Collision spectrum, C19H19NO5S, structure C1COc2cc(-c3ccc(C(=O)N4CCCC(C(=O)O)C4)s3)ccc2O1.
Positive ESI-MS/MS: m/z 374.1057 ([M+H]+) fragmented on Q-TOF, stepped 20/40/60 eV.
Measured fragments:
minor [≤ 5 %]: 189.001 [C10H5O2S+]
moderate [5–30 %]: 374.106 [C19H20NO5S+]	217.033 [C12H9O2S+]
major [> 30 %]: 245.028 [C13H9O3S+]	173.061
Collision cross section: 190.0
